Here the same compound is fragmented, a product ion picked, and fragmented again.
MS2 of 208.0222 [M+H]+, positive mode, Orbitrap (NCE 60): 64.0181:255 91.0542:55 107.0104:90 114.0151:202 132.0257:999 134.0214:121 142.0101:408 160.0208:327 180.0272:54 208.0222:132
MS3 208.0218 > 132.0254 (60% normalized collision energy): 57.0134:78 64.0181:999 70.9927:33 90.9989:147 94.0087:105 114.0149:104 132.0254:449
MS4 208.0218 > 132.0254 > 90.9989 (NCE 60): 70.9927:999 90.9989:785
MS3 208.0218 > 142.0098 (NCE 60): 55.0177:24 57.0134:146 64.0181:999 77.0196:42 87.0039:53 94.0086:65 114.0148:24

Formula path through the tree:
C7H5F3NO3+ -(CH3FO2)-> C6H2F2NO+
FORMULA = C7H4F3NO3
SMILES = O=C(O)c1ccc(C(F)(F)F)[nH]c1=O
